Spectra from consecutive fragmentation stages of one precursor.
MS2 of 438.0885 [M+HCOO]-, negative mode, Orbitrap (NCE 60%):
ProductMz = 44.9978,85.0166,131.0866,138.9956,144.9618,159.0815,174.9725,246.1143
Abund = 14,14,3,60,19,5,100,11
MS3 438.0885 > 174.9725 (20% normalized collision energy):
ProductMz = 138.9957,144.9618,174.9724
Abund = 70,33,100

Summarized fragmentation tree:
C21H22Cl2NO5- -(C14H17NO4)-> C7H5Cl2O-
{"formula": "C20H21Cl2NO3", "smiles": "O=C(NCC1(c2ccccc2)CCOCC1)C(O)c1cc(Cl)cc(Cl)c1"}
